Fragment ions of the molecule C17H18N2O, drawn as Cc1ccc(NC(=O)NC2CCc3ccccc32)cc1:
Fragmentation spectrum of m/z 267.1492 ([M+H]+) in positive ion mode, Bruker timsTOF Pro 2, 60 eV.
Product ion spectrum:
**Small (up to 5%)** 77.0395 [C6H5+] 79.0549 [C6H7+]
**Medium (5 to 30%)** 106.0657 [C7H8N+] 108.0814 [C7H10N+]
**Large (over 30%)** 91.0549 [C7H7+] 93.0579 [C6H7N+] 115.0547 [C9H7+] 117.0704 [C9H9+]
